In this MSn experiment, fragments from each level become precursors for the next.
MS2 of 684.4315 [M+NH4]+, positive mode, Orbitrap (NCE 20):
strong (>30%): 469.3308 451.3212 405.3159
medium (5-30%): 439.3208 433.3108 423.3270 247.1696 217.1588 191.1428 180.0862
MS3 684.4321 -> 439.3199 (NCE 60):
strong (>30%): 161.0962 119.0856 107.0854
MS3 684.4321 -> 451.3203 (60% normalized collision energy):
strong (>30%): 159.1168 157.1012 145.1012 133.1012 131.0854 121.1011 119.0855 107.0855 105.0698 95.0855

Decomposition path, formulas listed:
C36H62NO11+ -(C7H19NO8)-> C29H43O3+
C36H62NO11+ -(C6H19NO8)-> C30H43O3+
Question: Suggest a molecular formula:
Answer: C36H58O11
Question: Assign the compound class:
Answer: Prenol lipids / Terpene glycosides
Question: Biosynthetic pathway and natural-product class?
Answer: Terpenoids / Triterpenoids / Oleanane triterpenoids
Question: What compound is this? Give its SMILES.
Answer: O(C(=O)C12CCC(C)(C)CC1C1=CCC3C4(C)CC(O)C(O)C(C)(CO)C4C(O)CC3(C)C1(C)CC2)C1OC(CO)C(O)C(O)C1O
Question: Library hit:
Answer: chebuloside II
Question: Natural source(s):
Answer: Siphoneugena densiflora, Combretum quadrangulare and 4 more
